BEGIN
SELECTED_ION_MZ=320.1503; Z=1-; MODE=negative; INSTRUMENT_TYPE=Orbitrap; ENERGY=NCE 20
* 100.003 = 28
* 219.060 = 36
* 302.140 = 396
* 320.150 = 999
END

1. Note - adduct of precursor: [M-H]-
2. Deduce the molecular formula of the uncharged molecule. C17H23NO5
3. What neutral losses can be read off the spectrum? H2O (water) to 302.140
4. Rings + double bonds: 7
5. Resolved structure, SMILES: COc1ccc(C2(CNC(=O)CCC(=O)O)CCOCC2)cc1
6. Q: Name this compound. 4-({[4-(4-methoxyphenyl)tetrahydro-2H-pyran-4-yl]methyl}amino)-4-oxobutanoic acid
